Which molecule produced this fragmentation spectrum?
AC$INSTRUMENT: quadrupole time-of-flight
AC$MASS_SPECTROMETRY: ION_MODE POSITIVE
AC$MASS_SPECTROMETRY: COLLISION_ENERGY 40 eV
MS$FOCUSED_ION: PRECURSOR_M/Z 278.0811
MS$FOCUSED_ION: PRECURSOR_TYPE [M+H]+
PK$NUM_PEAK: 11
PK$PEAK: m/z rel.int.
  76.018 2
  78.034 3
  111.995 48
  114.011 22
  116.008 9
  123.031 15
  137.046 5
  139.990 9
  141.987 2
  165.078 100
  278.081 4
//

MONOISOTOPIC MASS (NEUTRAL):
277.0730
What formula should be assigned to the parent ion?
C12H13ClN5O+
Top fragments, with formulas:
165.078 C7H9N4O+, 139.990 C6H3ClNO+, 123.031 C4H3N4O+, 114.011 C5H5ClN+, 111.995 C5H3ClN+
How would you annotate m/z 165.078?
C7H9N4O+
What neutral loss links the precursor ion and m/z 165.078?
C5H4ClN
Formula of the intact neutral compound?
C12H12ClN5O
DBE:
9
Which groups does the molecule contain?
amide, pyridine, aryl chloride
Best-matching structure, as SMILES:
O=C(Nc1nnc2n1CCCC2)c1ccc(Cl)cn1
